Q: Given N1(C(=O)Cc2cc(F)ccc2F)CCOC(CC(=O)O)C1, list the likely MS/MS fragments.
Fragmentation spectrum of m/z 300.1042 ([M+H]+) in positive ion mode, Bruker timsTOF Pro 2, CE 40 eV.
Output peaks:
82.0662 = 0.038 / 85.0295 = 0.033 / 86.0610 = 0.478 / 100.0763 = 0.035 / 107.0298 = 0.023 / 110.0607 = 0.061 / 127.0361 = 1.000 / 128.0716 = 0.163
CCS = 161.8
